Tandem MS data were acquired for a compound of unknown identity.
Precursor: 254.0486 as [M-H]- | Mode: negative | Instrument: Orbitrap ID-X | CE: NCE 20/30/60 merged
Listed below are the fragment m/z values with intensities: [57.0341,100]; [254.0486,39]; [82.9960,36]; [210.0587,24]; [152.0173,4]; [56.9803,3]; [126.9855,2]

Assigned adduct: [M-H]-. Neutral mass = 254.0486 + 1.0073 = 255.0559 Da.
The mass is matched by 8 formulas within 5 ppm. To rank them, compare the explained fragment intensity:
C6H14ClN5O2S +0.8 ppm, 100%
C11H13NO4S -2.6 ppm, 100%
C9H15F2NOS2 -1.7 ppm, 83%
Tie-break: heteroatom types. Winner C11H13NO4S (-2.6 ppm, RDBE 6); runner-up C6H14ClN5O2S needs more element kinds.
Working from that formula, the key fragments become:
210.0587 C10H12NO2S-, loss of carbon dioxide (CO2)
152.0173 C7H6NOS-, loss of C4H6O3
82.9960 C4H3S-, loss of C7H9NO4
57.0341 C3H5O-, loss of C8H7NO3S
Annotation: O=C(O)CC1COCCN1C(=O)c1ccsc1, C11H13NO4S
